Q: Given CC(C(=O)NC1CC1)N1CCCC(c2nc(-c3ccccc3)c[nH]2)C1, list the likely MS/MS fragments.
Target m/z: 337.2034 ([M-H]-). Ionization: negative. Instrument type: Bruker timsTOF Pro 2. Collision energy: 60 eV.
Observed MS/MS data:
BEGIN PEAKS
(156.0703,27%)
(157.0764,26%)
(169.0771,100%)
(182.0842,21%)
(195.0927,10%)
(224.1198,7%)
(226.1346,29%)
(252.1507,17%)
END PEAKS
